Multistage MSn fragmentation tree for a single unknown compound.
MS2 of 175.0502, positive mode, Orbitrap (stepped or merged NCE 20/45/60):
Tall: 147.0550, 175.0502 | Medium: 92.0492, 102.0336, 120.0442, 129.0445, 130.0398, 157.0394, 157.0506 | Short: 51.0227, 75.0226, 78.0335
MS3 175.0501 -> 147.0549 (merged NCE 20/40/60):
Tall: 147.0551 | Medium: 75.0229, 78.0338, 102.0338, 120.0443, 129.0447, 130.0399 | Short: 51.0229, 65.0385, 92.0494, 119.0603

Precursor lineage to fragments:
C9H7N2O2+ -(CO)-> C8H7N2O+
Adduct: [M+H]+
Formula: C9H6N2O2
Smiles: c1cnc2c(C(=O)O)cccc2n1
Name: quinoxaline-5-carboxylic acid
